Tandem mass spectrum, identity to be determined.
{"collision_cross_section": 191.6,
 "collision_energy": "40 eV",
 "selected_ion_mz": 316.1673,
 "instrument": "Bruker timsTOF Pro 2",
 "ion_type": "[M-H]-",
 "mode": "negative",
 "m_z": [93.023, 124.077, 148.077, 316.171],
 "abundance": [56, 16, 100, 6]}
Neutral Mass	317.1739
Precursor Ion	C17H22N3O3-
Fragments	148.077 C9H10NO-; 124.077 C7H10NO-; 93.023 C5H3NO-
Formula	C17H23N3O3
Rdbe	8
Groups	amide; lactam; pyridine
Smiles	CC1(C)NC(=O)CCC1NC(=O)c1ccnc(OC2CCC2)c1
